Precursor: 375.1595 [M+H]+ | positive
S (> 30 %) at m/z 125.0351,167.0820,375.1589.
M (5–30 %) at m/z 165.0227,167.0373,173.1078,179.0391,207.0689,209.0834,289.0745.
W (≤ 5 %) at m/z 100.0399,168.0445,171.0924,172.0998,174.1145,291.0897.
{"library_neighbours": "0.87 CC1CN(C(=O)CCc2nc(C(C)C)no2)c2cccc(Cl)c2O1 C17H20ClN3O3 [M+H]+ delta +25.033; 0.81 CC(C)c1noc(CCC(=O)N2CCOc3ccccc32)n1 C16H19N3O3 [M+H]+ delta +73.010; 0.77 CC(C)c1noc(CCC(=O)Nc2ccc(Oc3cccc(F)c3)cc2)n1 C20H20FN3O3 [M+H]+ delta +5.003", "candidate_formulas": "C14H20F2N6O4 (+2.2 ppm), C19H23ClN4O2 (+3.4 ppm), C19H28F2OS2 (-7.3 ppm), C12H28FN4O4PS (-8.2 ppm); 100 CHNOPSFCl formulas within 10 ppm", "formula": "C19H23ClN4O2", "fragments": "289.0745 C15H14ClN2O2+, 209.0834 C11H14ClN2+, 207.0689 C11H12ClN2+, 173.1078 C11H13N2+, 167.0820 C8H11N2O2+, 167.0373 C8H8ClN2+, 165.0227 C8H6ClN2+, 125.0351 C5H5N2O2+", "smiles": "CC(C)c1noc(CCC(=O)N2CCN(C3CC3)c3ccc(Cl)cc32)n1", "instrument": "Bruker timsTOF Pro 2", "collision_energy": "20/40/60 eV combined", "ccs": "194.8"}
